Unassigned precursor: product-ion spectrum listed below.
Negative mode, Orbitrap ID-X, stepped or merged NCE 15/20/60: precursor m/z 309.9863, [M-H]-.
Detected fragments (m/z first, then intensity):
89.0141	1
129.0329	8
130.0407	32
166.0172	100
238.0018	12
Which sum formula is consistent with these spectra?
C11H6ClN3O6
Canonical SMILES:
N#Cc1cc(NC(=O)C(=O)O)c(Cl)c(NC(=O)C(=O)O)c1
Compound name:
Lodoxamide
